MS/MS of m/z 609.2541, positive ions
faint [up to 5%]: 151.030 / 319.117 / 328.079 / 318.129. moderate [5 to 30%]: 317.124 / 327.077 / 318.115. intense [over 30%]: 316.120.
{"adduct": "[2M+Na]+", "formula": "C13H19N5OS", "fragments": "316.120 C13H19N5NaOS+; 151.030 C5H8N2NaS+", "smiles": "CN(Cc1cscn1)C(=O)Nc1cnn(C(C)(C)C)c1", "instrument": "Bruker timsTOF Pro 2", "collision_energy": "stepped 20/40/60 eV"}
